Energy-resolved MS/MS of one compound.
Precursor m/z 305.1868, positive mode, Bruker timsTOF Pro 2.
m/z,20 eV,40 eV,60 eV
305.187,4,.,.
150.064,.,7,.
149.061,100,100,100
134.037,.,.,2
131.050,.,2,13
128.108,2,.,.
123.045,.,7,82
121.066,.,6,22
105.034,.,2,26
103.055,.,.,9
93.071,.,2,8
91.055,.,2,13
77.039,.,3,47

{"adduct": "[M+H]+", "fragments": "149.061 C9H9O2+; 131.050 C9H7O+; 123.045 C7H7O2+; 121.066 C8H9O+; 105.034 C7H5O+; 91.055 C7H7+; 77.039 C6H5+", "formula": "C17H24N2O3", "smiles": "N(Cc1ccc2c(c1)OCCO2)CC1CN(C2CC2)CCO1"}
